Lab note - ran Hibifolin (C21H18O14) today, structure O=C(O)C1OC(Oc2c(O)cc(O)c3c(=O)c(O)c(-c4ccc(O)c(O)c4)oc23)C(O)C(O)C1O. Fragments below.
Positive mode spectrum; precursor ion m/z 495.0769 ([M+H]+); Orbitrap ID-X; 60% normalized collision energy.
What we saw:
137.0228 4.5, 169.0126 7.4, 181.0125 2.6, 245.0440 4.6, 273.0392 5.0
301.0344 3.1, 319.0446 100.0
